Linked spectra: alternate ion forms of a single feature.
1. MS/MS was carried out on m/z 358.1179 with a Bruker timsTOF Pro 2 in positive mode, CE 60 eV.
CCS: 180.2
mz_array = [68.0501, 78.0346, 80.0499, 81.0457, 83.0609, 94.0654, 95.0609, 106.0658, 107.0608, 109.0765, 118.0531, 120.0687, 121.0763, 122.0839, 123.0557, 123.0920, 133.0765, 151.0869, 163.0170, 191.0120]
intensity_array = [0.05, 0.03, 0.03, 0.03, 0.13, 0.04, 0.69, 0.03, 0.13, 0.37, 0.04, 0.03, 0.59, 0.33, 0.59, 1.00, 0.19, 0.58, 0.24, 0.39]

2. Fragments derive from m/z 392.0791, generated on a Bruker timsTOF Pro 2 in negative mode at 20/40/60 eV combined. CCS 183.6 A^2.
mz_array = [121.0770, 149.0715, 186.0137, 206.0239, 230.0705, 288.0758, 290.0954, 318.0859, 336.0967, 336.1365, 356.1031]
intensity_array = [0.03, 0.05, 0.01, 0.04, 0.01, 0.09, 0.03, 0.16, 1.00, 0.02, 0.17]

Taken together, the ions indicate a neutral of 357.1106 from 358.1179 as [M+H]+; 357.1097 from 392.0791 as [M+Cl]-.
- Which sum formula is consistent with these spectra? C16H15F4N3O2
- Which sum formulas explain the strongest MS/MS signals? from the [M+H]+ precursor, 151.0869 C8H11N2O+; 123.0920 C7H11N2+; 123.0557 C6H7N2O+; 121.0763 C7H9N2+; 95.0609 C5H7N2+
- Structure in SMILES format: Cc1c[nH]c(C2(NC(=O)c3cc(C(F)(F)F)ccc3F)CCOC2)n1
